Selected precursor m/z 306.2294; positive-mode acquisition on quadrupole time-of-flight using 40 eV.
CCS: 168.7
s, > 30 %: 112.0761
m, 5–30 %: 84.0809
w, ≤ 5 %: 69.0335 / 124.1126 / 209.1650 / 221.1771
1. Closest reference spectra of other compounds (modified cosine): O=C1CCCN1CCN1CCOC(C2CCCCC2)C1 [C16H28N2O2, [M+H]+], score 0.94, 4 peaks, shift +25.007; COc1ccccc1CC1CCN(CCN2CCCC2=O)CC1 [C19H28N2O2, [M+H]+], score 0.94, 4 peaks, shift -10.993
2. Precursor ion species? [M+H]+
3. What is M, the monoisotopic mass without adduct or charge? 305.2216
4. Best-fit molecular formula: C16H27N5O
5. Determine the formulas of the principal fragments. 209.1650 C12H21N2O+, 112.0761 C6H10NO+, 84.0809 C5H10N+, 69.0335 C4H5O+
6. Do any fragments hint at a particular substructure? 84.0809 = tetrahydropyridinium (piperidine type)
7. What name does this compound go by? 1-(2-{3-[(3,5-dimethyl-1H-1,2,4-triazol-1-yl)methyl]piperidin-1-yl}ethyl)pyrrolidin-2-one
8. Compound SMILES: Cc1nc(C)n(CC2CCCN(CCN3CCCC3=O)C2)n1
